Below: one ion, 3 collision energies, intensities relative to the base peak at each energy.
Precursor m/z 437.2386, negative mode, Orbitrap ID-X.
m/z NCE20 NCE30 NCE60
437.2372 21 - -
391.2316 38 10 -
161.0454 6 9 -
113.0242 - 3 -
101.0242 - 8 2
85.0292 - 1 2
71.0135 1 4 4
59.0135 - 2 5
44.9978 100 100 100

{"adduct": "[M+HCOO]-", "formula": "C19H36O8", "class": "Lipids and lipid-like molecules > Prenol lipids > Terpene glycosides", "smiles": "CC(O)CCC1C(COC2OC(CO)C(O)C(O)C2O)CC(O)CC1(C)C"}
